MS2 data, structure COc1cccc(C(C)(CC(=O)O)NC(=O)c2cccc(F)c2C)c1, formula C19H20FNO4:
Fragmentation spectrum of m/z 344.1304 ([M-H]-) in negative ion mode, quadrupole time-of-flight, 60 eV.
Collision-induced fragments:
strong (>30%): 89.0396 89.0428 109.0463
